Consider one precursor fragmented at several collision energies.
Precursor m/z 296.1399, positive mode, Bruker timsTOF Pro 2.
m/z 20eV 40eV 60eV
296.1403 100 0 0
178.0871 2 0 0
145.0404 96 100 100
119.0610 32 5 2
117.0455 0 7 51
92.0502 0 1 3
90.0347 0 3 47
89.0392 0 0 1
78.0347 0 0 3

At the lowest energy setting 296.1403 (C17H18N3O2+) is the base peak; at the highest, 145.0404 (C8H5N2O+) is.
In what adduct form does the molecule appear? [M+H]+
Assign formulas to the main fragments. 145.0404 C8H5N2O+, 119.0610 C7H7N2+, 117.0455 C7H5N2+
Chemical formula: C17H17N3O2
Structural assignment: COc1c(C)ccc(NC(=O)c2cnn3ccccc23)c1C
